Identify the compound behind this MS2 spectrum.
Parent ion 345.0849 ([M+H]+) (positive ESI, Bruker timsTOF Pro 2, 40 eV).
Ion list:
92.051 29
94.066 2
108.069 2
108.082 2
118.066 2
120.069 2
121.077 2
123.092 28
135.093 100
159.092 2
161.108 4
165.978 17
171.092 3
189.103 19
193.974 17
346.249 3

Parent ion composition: C16H17N4OS2+. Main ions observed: 193.974 C8H4NOS2+; 165.978 C7H4NS2+; 135.093 C8H11N2+; 123.092 C7H11N2+; 92.051 C6H6N+. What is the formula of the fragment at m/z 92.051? C6H6N+. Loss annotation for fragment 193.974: C8H13N3. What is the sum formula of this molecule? C16H16N4OS2. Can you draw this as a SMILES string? CN(C)c1ncccc1CNC(=O)c1cnc(-c2ccsc2)s1.
